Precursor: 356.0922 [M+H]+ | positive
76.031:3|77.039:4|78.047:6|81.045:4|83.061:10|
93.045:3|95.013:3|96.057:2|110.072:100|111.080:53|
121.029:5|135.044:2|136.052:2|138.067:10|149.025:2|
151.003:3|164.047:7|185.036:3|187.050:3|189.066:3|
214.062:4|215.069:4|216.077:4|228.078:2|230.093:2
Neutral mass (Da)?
355.0838
Candidate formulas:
C12H17ClF3N5S (+1.1 ppm), C14H17N3O6S (+3.1 ppm), C17H13F4NO3 (+5.0 ppm), C8H20Cl2FN5O5 (+6.7 ppm), C9H15F2N7O4S (-7.1 ppm); 108 CHNOPSFCl formulas within 10 ppm
Provide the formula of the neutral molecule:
C14H17N3O6S
Assigned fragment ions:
121.029 C7H5O2+, 111.080 C7H11O+, 110.072 C5H8N3+, 83.061 C4H7N2+, 81.045 C4H5N2+
Proposed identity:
5-[(1,5-dimethyl-1H-pyrazol-3-yl)sulfamoyl]-2,3-dimethoxybenzoic acid
Can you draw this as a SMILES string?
COc1cc(S(=O)(=O)Nc2cc(C)n(C)n2)cc(C(=O)O)c1OC
Instrument:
Bruker timsTOF Pro 2
CE:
60 eV
